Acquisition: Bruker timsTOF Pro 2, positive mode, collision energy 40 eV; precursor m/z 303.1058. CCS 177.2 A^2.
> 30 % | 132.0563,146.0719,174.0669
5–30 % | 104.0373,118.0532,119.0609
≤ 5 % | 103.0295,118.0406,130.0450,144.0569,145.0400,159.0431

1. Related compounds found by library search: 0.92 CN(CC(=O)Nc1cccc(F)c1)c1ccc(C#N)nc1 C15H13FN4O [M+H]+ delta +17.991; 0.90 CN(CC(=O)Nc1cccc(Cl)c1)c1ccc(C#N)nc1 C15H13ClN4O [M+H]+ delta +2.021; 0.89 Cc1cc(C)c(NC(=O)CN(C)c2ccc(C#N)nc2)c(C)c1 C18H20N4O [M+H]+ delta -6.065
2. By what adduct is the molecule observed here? [M+H]+
3. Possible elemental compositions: C15H12F2N4O (+2.0 ppm), C9H14N6O6 (+3.4 ppm), C11H21Cl2FN2O2 (+7.0 ppm); 50 CHNOPSFCl formulas within 10 ppm
4. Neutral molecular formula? C15H12F2N4O
5. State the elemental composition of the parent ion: C15H13F2N4O+
6. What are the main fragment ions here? 174.0669 C9H8N3O+; 145.0400 C8H5N2O+; 130.0450 C6H6F2N+; 119.0609 C7H7N2+; 104.0373 C6H4N2+
7. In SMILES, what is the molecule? c1c(F)cc(F)cc1NC(=O)CN(C)c1ccc(C#N)nc1
